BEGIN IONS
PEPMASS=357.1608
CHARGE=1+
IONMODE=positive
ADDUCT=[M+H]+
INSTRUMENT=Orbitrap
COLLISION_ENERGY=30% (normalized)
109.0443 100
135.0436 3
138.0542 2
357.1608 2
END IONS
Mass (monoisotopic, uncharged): 356.1536. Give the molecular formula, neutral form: C20H21FN2O3. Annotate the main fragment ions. 135.0436 C8H7O2+; 109.0443 C7H6F+. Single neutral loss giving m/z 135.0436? C12H15FN2O. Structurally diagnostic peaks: 109.0443 = fluorobenzyl. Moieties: amide; lactam; benzene ring; aryl fluoride. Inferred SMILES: O=C(COc1ccccc1)NCC1CC(=O)N(Cc2ccc(F)cc2)C1.
